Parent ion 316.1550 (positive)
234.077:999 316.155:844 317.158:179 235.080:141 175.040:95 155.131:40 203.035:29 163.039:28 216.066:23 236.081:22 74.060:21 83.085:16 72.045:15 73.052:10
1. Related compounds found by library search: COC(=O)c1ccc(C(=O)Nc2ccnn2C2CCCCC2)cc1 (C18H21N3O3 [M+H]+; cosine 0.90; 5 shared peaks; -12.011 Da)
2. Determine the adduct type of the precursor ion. [M+H]+
3. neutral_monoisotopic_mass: 315.1471
4. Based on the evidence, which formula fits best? C18H21NO4
5. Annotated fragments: 234.077 C12H12NO4+, 175.040 C10H7O3+, 155.131 C9H17NO+
6. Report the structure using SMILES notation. CN(C(=O)COc1ccc2ccc(=O)oc2c1)C1CCCCC1
7. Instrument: Bruker timsTOF Pro 2
8. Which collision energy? 20 eV
9. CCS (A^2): 182.6
